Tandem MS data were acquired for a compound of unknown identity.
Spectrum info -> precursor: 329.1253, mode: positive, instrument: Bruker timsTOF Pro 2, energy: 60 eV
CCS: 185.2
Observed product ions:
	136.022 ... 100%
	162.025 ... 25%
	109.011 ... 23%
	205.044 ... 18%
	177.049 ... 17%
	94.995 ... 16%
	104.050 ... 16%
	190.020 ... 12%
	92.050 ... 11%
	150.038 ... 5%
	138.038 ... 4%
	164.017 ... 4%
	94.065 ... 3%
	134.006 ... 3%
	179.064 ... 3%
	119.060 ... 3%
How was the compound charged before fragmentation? [M+H]+
Based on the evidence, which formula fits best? C14H18F2N4OS
Can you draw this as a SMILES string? Cc1nc(-c2cc(C(=O)NC(CCN)C(F)F)n(C)c2)cs1
